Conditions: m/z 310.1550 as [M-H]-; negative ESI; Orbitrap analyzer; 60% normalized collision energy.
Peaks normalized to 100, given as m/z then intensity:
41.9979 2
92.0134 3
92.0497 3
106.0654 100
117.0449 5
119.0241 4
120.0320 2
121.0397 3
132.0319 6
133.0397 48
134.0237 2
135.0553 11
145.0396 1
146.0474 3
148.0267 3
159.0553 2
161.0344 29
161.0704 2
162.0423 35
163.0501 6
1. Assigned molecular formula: C18H21N3O2
2. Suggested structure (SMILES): CN(CCCNc1cccc2c1NC(=O)CO2)c1ccccc1
